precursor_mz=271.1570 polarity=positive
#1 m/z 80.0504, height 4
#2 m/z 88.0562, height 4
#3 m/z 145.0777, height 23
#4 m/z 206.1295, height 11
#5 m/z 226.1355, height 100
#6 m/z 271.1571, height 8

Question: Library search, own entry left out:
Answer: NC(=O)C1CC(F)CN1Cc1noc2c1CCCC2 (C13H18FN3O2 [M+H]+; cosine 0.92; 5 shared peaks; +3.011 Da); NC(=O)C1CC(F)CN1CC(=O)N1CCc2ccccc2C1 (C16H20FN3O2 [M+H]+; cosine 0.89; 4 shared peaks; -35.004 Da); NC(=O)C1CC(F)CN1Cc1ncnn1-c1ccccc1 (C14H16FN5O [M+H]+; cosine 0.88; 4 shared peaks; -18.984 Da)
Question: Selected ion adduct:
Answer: [M+H]+
Question: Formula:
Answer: C12H19FN4O2
Question: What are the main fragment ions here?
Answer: 226.1355 C11H17FN3O+, 145.0777 C6H10FN2O+, 88.0562 C4H7FN+
Question: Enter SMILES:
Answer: CCN(CCC#N)C(=O)CN1CC(F)CC1C(N)=O
Question: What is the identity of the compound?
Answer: (2S,4R)-1-{[(2-cyanoethyl)(ethyl)carbamoyl]methyl}-4-fluoropyrrolidine-2-carboxamide
Question: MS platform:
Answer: Bruker timsTOF Pro 2
Question: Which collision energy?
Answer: 20 eV
Question: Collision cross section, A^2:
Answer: 158.0
